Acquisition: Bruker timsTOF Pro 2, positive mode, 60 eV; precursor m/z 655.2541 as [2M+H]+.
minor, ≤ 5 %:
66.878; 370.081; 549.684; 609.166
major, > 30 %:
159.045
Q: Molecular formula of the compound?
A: C17H17N3O4
Q: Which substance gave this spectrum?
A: 2-methyl-N-[(3S,4S)-4-(1H-pyrazol-4-yloxy)oxolan-3-yl]-1-benzofuran-3-carboxamide
Q: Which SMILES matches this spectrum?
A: Cc1oc2ccccc2c1C(=O)NC1COCC1Oc1cn[nH]c1
